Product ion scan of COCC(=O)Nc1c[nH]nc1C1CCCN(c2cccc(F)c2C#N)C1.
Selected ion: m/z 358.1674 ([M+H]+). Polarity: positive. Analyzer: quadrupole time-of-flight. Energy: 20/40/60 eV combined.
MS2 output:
strong (>30%): 358.168 [C18H21FN5O2+]
medium (5-30%): 133.077 149.052 [C8H6FN2+] 162.104 189.083 [C11H10FN2+] 222.124 [C11H16N3O2+] 298.146 [C16H17FN5+]
weak (<5%): 108.056 [C5H6N3+] 124.056 [C7H7FN+] 134.072 [C7H8N3+] 135.091 [C8H11N2+] 136.051 147.080 148.088 150.103 163.068 [C9H8FN2+] 172.056 [C11H7FN+] 175.124 210.125 [C10H16N3O2+] 281.118 [C16H14FN4+]
CCS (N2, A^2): 183.2
